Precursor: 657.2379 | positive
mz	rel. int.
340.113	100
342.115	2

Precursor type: [2M+Na]+. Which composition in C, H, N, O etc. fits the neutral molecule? C15H18F3NO3. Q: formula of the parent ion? C30H36F6N2NaO6+. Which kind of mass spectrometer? Bruker timsTOF Pro 2. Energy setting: 40 eV. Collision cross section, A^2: 234.4.
